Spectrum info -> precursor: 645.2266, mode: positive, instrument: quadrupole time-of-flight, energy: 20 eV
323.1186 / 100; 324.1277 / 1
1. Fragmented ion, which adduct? [2M+H]+
2. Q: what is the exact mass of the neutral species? 322.1100
3. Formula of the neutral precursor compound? C14H18N4O3S
